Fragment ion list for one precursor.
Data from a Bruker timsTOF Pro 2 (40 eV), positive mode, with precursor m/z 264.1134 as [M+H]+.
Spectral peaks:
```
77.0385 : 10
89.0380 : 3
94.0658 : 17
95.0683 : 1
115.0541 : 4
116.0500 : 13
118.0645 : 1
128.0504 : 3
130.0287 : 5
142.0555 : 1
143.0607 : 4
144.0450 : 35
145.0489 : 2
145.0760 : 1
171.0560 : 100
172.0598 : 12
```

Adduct [M+H]+ -> M = 264.1134 - 1.0073 = 263.1061 Da
Candidates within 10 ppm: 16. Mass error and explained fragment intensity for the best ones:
C16H13N3O +1.0 ppm, 92%
C13H14FN3O2 -3.3 ppm, 93%
C8H17N5O3S +3.5 ppm, 89%
Equal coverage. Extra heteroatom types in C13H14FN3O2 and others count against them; C16H13N3O stands (+1.0 ppm, RDBE 12).
My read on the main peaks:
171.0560 C10H7N2O+, loss of C6H7N
143.0607 C9H7N2+, loss of C7H7NO
128.0504 C9H6N+, loss of C7H8N2O
94.0658 C6H8N+, loss of C10H6N2O
77.0385 C6H5+, loss of C10H9N3O; phenyl
Cleavage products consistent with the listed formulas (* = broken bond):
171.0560 *C(=O)c1c[nH]nc1-c1ccccc1
143.0607 *c1c[nH]nc1-c1ccccc1
94.0658 *Nc1ccccc1
Best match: O=C(Nc1ccccc1)c1c[nH]nc1-c1ccccc1 [C16H13N3O]
